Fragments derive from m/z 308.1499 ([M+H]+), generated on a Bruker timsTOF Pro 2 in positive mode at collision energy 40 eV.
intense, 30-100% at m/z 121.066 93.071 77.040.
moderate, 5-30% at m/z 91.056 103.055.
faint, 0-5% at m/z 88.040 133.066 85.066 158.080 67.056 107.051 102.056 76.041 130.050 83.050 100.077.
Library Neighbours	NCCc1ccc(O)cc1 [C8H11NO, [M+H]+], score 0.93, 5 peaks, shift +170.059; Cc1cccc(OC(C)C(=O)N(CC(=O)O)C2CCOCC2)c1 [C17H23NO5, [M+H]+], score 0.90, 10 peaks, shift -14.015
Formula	C16H21NO5
Fragments	121.066 C8H9O+; 103.055 C8H7+; 93.071 C7H9+; 91.056 C7H7+; 77.040 C6H5+
Diagnostic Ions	77.040 = phenyl
Smiles	C(=O)(O)CN(C(=O)C(C)Oc1ccccc1)C1CCOCC1
